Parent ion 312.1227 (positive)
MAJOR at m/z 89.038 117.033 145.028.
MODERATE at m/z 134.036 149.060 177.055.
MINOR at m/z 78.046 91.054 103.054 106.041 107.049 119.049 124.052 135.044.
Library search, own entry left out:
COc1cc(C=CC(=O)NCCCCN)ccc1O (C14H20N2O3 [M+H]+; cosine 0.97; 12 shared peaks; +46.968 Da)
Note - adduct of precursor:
[M+H-H2O]+
Assigned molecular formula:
C18H19NO5
Key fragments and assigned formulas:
177.055 C10H9O3+; 149.060 C9H9O2+; 145.028 C9H5O2+; 135.044 C8H7O2+; 134.036 C8H6O2+; 117.033 C8H5O+; 106.041 C7H6O+; 89.038 C7H5+
For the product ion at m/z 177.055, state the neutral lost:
C8H9NO
Can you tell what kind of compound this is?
Phenylpropanoids and polyketides > Cinnamic acids and derivatives > Hydroxycinnamic acids and derivatives
Notes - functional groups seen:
amide; phenol; alcohol; methoxy; benzene ring
Output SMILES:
COc1cc(C=CC(=O)NCC(O)c2ccc(O)cc2)ccc1O
Identified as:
N-trans-Feruloyloctopamine
Detected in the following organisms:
Solanum melongena, Caroxylon tetrandrum, among others
Which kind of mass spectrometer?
Orbitrap ID-X
Which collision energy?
60% (normalized)
